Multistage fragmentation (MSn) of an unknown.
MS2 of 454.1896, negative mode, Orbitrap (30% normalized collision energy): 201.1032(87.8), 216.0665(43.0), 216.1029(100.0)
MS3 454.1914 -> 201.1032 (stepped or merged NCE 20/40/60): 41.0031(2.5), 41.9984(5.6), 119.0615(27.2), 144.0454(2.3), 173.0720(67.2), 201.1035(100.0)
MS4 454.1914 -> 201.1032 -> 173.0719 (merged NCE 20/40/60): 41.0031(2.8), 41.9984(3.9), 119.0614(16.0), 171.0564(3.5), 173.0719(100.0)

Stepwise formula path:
C25H29ClN3O3- -(C13H16ClNO2)-> C12H13N2O- -(C2H4)-> C10H9N2O-
Q: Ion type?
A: [M+Cl]-
Q: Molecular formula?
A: C25H29N3O3
Q: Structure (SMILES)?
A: CC(C)c1ccc(NC(=O)C2CC(=O)N(c3cccc(NC(=O)C4CCC4)c3)C2)cc1
Q: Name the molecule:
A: 1-(3-CYCLOBUTANEAMIDOPHENYL)-5-OXO-N-[4-(PROPAN-2-YL)PHENYL]PYRROLIDINE-3-CARBOXAMIDE
